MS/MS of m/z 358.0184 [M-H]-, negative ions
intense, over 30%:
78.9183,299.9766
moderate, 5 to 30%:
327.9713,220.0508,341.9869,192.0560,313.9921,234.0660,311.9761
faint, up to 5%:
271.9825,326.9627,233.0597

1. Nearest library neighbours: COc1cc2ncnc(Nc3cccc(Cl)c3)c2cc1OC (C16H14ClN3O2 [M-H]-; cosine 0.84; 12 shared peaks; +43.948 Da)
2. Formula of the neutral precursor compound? C16H14BrN3O2
3. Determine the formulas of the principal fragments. 341.9869 C15H9BrN3O2-; 327.9713 C14H7BrN3O2-; 326.9627 C14H6BrN3O2-; 313.9921 C14H9BrN3O-; 311.9761 C14H7BrN3O-; 299.9766 C13H7BrN3O-; 234.0660 C14H8N3O-; 78.9183 Br-
4. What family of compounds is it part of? Organoheterocyclic compounds > Diazanaphthalenes > Benzodiazines
5. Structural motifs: methoxy, aniline nitrogen, benzene ring, pyrimidine, aryl bromide
6. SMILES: COc1cc2ncnc(Nc3cccc(Br)c3)c2cc1OC
7. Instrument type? Orbitrap ID-X
8. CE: 60% (normalized)
